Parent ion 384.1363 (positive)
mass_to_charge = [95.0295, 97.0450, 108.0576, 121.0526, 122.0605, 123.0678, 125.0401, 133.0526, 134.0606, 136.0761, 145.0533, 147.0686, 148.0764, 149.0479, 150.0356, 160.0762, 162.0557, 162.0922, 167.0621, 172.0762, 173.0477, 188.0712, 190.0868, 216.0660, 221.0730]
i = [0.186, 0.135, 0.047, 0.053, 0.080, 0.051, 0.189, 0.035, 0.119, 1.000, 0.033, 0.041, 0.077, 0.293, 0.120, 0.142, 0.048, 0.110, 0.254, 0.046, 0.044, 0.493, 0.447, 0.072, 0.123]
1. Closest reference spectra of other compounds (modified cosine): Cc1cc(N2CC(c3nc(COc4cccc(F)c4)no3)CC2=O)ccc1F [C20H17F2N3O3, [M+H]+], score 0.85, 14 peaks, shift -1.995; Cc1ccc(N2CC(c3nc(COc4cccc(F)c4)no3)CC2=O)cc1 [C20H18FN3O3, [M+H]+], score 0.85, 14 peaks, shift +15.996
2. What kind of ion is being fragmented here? [M+H]+
3. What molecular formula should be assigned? C20H18FN3O4
4. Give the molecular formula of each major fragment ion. 221.0730 C11H10FN2O2+; 190.0868 C11H12NO2+; 167.0621 C8H8FN2O+; 160.0762 C10H10NO+; 136.0761 C8H10NO+; 125.0401 C7H6FO+; 97.0450 C6H6F+; 95.0295 C6H4F+
5. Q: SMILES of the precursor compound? COc1ccc(N2CC(c3nc(COc4cccc(F)c4)no3)CC2=O)cc1
6. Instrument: Bruker timsTOF Pro 2
7. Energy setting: 40 eV
8. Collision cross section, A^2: 184.0
